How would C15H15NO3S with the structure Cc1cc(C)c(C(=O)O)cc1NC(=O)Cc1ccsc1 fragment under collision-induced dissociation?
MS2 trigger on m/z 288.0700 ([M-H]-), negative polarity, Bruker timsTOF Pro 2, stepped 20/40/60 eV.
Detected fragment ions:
major [30-100%]:
244.081 [C14H14NOS-], 288.071 [C15H14NO3S-]
moderate [5-30%]:
97.012 [C5H5S-], 122.990 [C6H3OS-], 120.082 [C8H10N-], 164.071 [C9H10NO2-]
minor [0-5%]:
146.060 [C9H8NO-], 94.996 [C5H3S-]
